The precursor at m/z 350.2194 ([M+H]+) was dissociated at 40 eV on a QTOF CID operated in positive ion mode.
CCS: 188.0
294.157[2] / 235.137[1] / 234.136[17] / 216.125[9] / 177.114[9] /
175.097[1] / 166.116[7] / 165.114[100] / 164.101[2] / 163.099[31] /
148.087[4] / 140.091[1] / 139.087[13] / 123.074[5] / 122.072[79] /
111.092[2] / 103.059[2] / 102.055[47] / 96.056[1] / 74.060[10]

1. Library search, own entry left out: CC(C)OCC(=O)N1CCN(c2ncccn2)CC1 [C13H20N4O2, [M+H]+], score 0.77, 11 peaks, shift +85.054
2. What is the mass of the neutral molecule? 349.2114
3. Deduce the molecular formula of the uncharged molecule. C17H27N5O3
4. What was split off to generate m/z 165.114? C9H15NO3
5. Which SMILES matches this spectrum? COC(=O)CN(CC(=O)N1CCN(c2ncccn2)CC1)C(C)(C)C
6. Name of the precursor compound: methyl 2-[tert-butyl({2-oxo-2-[4-(pyrimidin-2-yl)piperazin-1-yl]ethyl})amino]acetate
